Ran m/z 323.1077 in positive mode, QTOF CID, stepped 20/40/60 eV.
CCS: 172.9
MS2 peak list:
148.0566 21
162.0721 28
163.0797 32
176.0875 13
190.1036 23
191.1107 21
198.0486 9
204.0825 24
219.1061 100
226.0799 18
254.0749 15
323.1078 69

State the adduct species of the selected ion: [M+H]+. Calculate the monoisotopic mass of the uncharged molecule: 322.0997. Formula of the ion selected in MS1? C15H17ClFN4O+. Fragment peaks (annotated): 204.0825 C12H11FNO+, 190.1036 C12H13FN+, 163.0797 C10H10FN+, 162.0721 C10H9FN+, 148.0566 C9H7FN+. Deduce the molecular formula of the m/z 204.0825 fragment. C12H11FNO+. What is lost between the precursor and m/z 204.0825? C3H6ClN3. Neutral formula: C15H16ClFN4O. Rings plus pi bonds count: 9. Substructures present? amide, benzene ring, aryl fluoride, aryl chloride. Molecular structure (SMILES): Cc1c(F)cc(Cl)c2c1CCCN2C(=O)C(C)n1cncn1.
